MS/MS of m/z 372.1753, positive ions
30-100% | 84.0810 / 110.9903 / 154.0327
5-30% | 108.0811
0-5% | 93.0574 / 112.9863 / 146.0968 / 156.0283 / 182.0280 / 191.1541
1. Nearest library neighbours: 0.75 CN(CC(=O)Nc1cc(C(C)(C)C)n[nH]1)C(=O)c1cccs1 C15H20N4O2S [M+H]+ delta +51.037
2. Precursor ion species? [M+H]+
3. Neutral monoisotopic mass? 371.1667
4. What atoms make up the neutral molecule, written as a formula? C20H25N3O2S
5. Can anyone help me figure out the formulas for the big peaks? 182.0280 C8H8NO2S+; 154.0327 C7H8NOS+; 110.9903 C5H3OS+; 108.0811 C7H10N+; 84.0810 C5H10N+
6. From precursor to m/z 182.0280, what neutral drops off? C12H18N2
7. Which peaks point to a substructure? 84.0810 = tetrahydropyridinium (piperidine type)
8. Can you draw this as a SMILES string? CC(NC(=O)c1cccs1)C(=O)N1CCC(N(C)c2ccccc2)CC1
9. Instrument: Bruker timsTOF Pro 2
10. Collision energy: 40 eV
11. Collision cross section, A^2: 182.1
